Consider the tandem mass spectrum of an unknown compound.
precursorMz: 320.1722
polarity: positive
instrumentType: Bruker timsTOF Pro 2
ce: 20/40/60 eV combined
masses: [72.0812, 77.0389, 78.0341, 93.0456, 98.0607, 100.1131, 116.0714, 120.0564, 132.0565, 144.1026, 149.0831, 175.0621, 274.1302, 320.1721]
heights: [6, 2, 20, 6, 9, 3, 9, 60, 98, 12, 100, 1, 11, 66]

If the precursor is [M+H]+, then M = 320.1722 - 1.0073 = 319.1649 Da.
Exam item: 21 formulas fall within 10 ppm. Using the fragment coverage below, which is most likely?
C15H21N5O3 +1.5 ppm, 100%
C12H22FN5O4 -2.1 ppm, 100%
C9H22N9O2P +4.7 ppm, 100%
C13H20F3N5O +9.2 ppm, 93%
C10H19F2N9O -9.8 ppm, 93%
Equal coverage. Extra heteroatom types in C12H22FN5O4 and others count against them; C15H21N5O3 stands (+1.5 ppm, RDBE 8).
Subformula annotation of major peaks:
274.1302 C13H16N5O2+, loss of ethanol (C2H6O)
149.0831 C7H9N4+, loss of C8H13NO3
144.1026 C7H14NO2+, loss of C8H8N4O
132.0565 C7H6N3+, loss of C8H16N2O3
120.0564 C6H6N3+, loss of C9H16N2O3
98.0607 C5H8NO+, loss of C10H14N4O2
78.0341 C5H4N+, loss of C10H18N4O3
Conclusion: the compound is CCOC(=O)NC(C(=O)NCc1nnc2ccccn12)C(C)C, formula C15H21N5O3.
